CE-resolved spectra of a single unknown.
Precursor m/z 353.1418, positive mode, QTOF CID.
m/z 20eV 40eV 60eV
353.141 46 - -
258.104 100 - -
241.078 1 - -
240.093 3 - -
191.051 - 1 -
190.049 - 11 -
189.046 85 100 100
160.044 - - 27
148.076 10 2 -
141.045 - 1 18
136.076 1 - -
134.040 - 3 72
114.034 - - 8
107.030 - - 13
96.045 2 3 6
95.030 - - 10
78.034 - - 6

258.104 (C14H13FN3O+) rules the low-energy spectrum, and 189.046 (C10H6FN2O+) rules the high-energy one.
Q: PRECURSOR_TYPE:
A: [M+H]+
Q: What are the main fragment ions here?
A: 258.104 C14H13FN3O+; 189.046 C10H6FN2O+; 160.044 C9H5FN2+; 141.045 C9H5N2+
Q: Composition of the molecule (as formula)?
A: C19H17FN4O2
Q: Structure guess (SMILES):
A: c1ccnc(OC2CCN(C(=O)c3ccn(-c4ccccc4F)n3)C2)c1
